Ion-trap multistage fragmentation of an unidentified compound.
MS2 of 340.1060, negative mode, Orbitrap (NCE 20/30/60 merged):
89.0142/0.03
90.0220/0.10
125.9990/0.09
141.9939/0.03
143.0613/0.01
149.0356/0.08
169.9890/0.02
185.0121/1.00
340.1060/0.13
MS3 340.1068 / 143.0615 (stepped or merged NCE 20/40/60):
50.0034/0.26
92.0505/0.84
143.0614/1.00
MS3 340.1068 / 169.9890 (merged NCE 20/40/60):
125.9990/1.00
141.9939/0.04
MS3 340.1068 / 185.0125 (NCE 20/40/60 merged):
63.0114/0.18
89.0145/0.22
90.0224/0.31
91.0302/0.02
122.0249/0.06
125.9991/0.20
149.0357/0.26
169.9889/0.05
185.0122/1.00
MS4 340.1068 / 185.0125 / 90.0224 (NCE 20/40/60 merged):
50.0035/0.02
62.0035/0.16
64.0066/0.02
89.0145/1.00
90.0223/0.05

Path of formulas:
C15H19ClN3O4-, minus C9H16NO2 gives C6H3ClN2O2-
C15H19ClN3O4-, minus C8H13NO2 gives C7H6ClN2O2-, minus C2H4ClO2 gives C5H2N2-
{"adduct": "[M-H]-", "formula": "C15H20ClN3O4", "smiles": "COC(=O)c1ncc(NC(=O)NCC2CCCC(C)O2)cc1Cl"}
